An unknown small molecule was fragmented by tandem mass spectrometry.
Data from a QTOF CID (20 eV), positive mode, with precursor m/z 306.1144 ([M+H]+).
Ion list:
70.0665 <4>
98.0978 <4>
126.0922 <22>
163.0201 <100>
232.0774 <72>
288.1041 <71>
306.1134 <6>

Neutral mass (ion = [M+H]+): 306.1144 - 1.0073 = 305.1071 Da.
There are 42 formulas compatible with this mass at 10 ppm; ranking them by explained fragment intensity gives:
C16H16FNO4 +2.6 ppm, 100%
C12H15N7OS +4.1 ppm, 100%
C19H15NO3 +6.3 ppm, 100%
Fragment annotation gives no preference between C16H16FNO4 and C19H15NO3; C16H16FNO4 is the formula (+2.6 ppm, RDBE 9).
With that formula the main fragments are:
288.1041 C16H15FNO3+, loss of water (H2O)
232.0774 C13H11FNO2+, loss of C3H6O2
163.0201 C9H4FO2+, loss of C7H13NO2
126.0922 C7H12NO+, loss of C9H5FO3
98.0978 C6H12N+, loss of C10H5FO4
70.0665 C4H8N+, loss of C12H9FO4
So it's C(=O)(O)C(C)CN(C(=O)c1cc2cc(F)ccc2o1)C1CC1, which fits C16H16FNO4.
Stereochemistry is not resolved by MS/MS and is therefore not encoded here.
